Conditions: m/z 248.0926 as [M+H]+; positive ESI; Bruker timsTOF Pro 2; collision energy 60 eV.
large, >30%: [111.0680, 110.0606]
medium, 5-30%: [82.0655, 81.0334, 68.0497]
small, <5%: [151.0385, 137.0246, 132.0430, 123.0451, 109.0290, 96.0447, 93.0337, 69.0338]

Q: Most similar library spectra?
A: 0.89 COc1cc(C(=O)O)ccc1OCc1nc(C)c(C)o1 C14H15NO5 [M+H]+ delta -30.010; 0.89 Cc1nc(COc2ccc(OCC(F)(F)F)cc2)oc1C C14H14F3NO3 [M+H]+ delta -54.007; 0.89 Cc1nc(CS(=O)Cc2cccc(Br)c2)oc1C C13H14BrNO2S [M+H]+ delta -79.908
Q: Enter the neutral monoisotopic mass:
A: 247.0845
Q: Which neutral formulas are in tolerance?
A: C5H15ClFN5O3 (+2.3 ppm), C13H13NO4 (+3.5 ppm), C11H18FNS2 (-4.6 ppm); 14 CHNOPSFCl formulas within 10 ppm
Q: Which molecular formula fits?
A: C13H13NO4
Q: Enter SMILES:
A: Cc1nc(COc2ccc3c(c2)OCO3)oc1C
